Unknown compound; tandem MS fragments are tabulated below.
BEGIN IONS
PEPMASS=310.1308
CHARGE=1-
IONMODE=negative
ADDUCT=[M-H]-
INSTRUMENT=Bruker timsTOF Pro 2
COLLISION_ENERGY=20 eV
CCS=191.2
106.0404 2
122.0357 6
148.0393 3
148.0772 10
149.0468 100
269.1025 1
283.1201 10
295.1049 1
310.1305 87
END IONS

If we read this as [M-H]-, the neutral should be 310.1308 + 1.0073 = 311.1381 Da.
Within 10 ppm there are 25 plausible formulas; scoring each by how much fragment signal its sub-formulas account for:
C16H17N5O2 -0.5 ppm, 100%
C11H18ClN9 +2.3 ppm, 100%
C15H21NO6 +3.8 ppm, 100%
C14H16F3N5 +7.4 ppm, 100%
While C16H17N5O2 and C11H18ClN9 explain an equal share of the peaks, the assignment goes to C16H17N5O2 (-0.5 ppm, RDBE 11).
With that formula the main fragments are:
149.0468 C6H5N4O-, loss of C10H11NO
148.0772 C9H10NO-, loss of C7H6N4O
122.0357 C5H4N3O-, loss of C11H12N2O
Taken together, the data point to CCNC(=O)c1ccc(CNc2ncnc3onc(C)c23)cc1 (C16H17N5O2).
